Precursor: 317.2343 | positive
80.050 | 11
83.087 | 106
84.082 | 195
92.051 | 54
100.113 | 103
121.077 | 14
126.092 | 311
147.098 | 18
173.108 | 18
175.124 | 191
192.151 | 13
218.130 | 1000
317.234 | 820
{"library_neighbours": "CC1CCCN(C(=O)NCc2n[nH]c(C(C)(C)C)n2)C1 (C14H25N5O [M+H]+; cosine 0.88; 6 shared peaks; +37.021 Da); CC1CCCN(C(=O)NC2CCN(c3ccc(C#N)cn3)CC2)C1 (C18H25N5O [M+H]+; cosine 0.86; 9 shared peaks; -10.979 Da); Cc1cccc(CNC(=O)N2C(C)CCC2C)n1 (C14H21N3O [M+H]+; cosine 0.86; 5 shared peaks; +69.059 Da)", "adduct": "[M+H]+", "neutral_mass": "316.2263", "formula": "C18H28N4O", "fragments": "218.130 C12H16N3O+; 126.092 C7H12NO+; 84.082 C5H10N+", "groups": "tertiary amine; urea; pyridine; piperidine; pyrrolidine", "smiles": "CC1(C)CCCN1C(=O)NC1CCN(Cc2ccncc2)CC1", "instrument": "Bruker timsTOF Pro 2", "collision_energy": "20/40/60 eV combined", "ccs": "177.8"}
